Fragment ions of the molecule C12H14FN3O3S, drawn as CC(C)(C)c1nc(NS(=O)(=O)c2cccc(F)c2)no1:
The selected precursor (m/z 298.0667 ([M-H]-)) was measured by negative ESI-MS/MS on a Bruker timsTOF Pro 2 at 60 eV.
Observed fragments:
75.023:341[C6H3-] 95.030:999[C6H4F-] 103.969:21 111.025:102 135.037:41 158.992:71 198.999:29
Collision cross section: 166.8
